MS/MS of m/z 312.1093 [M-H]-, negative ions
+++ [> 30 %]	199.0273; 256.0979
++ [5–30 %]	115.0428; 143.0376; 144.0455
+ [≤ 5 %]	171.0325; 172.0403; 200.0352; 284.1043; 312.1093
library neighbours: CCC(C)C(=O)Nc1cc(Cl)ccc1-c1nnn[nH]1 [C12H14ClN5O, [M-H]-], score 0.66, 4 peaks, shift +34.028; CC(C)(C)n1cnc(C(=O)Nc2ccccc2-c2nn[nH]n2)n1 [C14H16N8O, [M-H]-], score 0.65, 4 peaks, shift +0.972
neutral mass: 313.1175
formula: C15H15N5O3
precursor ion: C15H14N5O3-
fragments: 144.0455 C9H6NO-, 143.0376 C9H5NO-, 115.0428 C8H5N-
smiles: CCCCn1c(=O)c(C(=O)c2nn[nH]n2)c(O)c2ccccc21
instrument: Orbitrap ID-X, MSn scans merged into one pseudo-MS2
collision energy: stepped or merged NCE 15/20/40/60
